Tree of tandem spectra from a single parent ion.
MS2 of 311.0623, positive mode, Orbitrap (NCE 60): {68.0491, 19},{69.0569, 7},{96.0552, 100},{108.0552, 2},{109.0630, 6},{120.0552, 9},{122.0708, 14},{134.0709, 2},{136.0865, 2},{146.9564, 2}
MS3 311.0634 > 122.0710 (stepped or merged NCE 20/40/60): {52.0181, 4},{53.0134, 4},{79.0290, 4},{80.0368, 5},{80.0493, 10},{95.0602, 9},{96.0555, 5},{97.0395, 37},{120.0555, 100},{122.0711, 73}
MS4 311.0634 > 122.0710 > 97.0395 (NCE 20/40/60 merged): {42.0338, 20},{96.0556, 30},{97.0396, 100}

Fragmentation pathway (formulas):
C12H15N4O2S2+ -(C6H7NO2S2)-> C6H8N3+
- Ion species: [M+H]+
- Elemental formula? C12H14N4O2S2
- 2D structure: O=S(=O)(c1cccs1)N1CCN(c2ncccn2)CC1
